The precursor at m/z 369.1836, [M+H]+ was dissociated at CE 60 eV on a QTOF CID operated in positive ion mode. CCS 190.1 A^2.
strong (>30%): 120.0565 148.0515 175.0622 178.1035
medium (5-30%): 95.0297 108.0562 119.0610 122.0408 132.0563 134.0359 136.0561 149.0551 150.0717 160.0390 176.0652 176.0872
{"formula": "C19H21FN6O", "smiles": "n1cc(-c2n[nH]cc2C(=O)NC2CCCN(c3cccc(F)c3)C2)cn1C"}
